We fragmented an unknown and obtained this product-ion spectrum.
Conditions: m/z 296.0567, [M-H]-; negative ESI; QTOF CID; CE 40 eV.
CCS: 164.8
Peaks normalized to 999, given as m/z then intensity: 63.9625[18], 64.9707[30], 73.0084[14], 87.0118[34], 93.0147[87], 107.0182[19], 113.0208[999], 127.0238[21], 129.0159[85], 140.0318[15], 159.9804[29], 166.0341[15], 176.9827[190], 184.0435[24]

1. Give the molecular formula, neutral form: C14H13F2NO2S
2. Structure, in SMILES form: Cc1ccc(CNS(=O)(=O)c2ccc(F)c(F)c2)cc1
